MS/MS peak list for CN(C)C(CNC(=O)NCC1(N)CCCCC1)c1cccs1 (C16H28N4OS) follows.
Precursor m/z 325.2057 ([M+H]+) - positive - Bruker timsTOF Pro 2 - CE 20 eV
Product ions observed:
strong (>30%): 263.122 280.148 325.206
medium (5-30%): 112.113 126.038 129.139 152.018 197.076
weak (<5%): 155.119 169.044 171.097
